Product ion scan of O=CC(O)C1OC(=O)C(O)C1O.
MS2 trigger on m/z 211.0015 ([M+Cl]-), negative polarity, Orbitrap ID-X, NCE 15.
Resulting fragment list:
211.0010  0.156, 175.0243  0.181 <C6H7O6->, 113.0240  1.000 <C5H5O3->, 103.0033  0.036 <C3H3O4->, 85.0292  0.086 <C4H5O2->
